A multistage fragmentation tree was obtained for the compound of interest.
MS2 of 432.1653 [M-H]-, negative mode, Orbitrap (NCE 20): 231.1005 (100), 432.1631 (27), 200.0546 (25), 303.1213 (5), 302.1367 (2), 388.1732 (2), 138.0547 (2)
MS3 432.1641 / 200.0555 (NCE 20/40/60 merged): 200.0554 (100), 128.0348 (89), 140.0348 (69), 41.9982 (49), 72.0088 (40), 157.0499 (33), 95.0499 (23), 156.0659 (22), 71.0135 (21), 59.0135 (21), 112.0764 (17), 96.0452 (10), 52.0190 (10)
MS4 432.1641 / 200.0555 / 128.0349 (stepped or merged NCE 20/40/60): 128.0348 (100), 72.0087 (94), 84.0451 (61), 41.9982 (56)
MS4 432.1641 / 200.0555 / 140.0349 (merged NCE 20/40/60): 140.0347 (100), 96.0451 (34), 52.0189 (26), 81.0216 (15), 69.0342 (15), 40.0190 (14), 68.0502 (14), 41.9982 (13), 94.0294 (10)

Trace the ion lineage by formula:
C22H26NO8-, minus C14H16O3 gives C8H10NO5-, minus C3H4O2 gives C5H6NO3-
C22H26NO8-, minus C14H16O3 gives C8H10NO5-, minus C2H4O2 gives C6H6NO3-
- Suggest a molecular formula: C22H27NO8
- Molecular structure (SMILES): CCCCc1cc(=O)oc2c(C)c(OC(C)C(=O)NC(CCC(=O)O)C(=O)O)ccc12
- Annotated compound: EiM07-16994
